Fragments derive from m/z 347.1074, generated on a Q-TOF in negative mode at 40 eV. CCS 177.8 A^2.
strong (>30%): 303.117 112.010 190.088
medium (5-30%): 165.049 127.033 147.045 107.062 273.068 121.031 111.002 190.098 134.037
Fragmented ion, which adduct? [M-H]-
What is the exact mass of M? 348.1144
Formula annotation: C17H20N2O4S
For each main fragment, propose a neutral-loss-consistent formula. 303.117 C16H19N2O2S-; 190.088 C11H12NO2-; 165.049 C8H9N2S-; 127.033 C5H7N2S-; 112.010 C4H4N2S-
Elucidated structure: COc1ccc(C2CCCN2Cc2nc(C(=O)O)cs2)c(OC)c1
